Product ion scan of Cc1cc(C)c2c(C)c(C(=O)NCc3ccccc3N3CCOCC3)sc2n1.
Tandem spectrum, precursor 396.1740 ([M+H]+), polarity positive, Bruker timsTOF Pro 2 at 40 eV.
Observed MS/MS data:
176.108|1.00 C11H14NO+
204.048|0.68 C11H10NOS+
146.097|0.18 C10H12N+
148.113|0.15 C10H14N+
164.108|0.08 C10H14NO+
206.045|0.05
118.066|0.05 C8H8N+
120.081|0.04 C8H10N+
